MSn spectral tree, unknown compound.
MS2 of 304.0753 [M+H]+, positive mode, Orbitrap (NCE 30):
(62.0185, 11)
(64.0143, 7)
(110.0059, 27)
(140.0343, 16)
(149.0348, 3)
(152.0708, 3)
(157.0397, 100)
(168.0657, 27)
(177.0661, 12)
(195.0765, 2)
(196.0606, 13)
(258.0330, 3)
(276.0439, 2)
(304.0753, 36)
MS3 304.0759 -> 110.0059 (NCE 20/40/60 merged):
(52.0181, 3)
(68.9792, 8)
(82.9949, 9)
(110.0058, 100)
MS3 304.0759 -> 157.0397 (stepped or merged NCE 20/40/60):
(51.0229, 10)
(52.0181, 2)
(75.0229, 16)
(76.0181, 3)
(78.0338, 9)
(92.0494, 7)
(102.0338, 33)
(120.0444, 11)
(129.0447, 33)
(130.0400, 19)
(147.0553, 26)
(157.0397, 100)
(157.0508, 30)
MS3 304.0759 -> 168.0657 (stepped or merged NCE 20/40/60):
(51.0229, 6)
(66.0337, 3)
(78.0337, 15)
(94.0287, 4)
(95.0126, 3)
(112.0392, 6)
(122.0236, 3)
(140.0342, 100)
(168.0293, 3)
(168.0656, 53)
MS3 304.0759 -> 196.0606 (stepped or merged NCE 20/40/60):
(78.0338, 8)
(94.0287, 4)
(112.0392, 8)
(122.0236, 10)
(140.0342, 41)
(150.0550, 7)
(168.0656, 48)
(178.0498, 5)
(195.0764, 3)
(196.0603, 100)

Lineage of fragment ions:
C14H14N3O3S+ -(C9H10N2O3)-> C5H4NS+
C14H14N3O3S+ -(C5H9NO2S)-> C9H5N2O+
Question: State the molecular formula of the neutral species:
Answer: C14H13N3O3S
Question: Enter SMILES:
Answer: O=C(c1ccc2nccnc2c1)N1CC2CC1CS2(=O)=O
